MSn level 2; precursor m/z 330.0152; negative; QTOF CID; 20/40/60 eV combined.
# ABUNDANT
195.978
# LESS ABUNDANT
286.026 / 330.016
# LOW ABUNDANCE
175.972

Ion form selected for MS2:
[M-H]-
Monoisotopic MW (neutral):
331.0223
Formula:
C14H9ClF3NO3
Q: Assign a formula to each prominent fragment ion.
286.026 C13H8ClF3NO-, 195.978 C6H2ClF3NO-
Loss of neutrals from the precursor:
CO2 (carbon dioxide) to 286.026
Count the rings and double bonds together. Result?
9
What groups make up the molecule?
carboxylic acid; benzene ring; pyridine; trifluoromethyl; aryl chloride
Enter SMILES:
O=C(O)c1ccc(Cn2cc(C(F)(F)F)cc(Cl)c2=O)cc1
